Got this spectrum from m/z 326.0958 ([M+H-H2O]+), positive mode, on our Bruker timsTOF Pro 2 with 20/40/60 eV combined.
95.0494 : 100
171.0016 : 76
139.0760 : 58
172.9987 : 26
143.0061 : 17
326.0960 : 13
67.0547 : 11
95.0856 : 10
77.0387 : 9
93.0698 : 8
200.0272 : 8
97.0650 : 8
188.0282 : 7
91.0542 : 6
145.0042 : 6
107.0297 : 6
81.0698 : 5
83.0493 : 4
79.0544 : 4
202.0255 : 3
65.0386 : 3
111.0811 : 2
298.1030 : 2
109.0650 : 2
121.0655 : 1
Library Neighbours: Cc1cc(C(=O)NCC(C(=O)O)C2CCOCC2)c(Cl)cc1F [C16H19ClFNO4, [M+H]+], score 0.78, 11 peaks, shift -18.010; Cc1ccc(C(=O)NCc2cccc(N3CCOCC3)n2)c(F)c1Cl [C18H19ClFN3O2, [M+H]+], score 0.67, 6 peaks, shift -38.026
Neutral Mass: 343.0987
Formula: C16H19ClFNO4
Diagnostic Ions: 77.0387 = phenyl
Groups: carboxylic acid, amide, benzene ring, aryl fluoride, aryl chloride
Smiles: Cc1ccc(C(=O)NCC(C(=O)O)C2CCOCC2)c(F)c1Cl
